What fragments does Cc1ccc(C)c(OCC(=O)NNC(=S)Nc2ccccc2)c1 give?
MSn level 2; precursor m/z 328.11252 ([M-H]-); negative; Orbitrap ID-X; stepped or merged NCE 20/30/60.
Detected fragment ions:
41.99802 3 CNO-
117.04524 7
121.06523 100 C8H9O-
148.07609 3 C9H10NO-
193.09730 19 C10H13N2O2-
294.12381 6
328.11130 8 C17H18N3O2S-
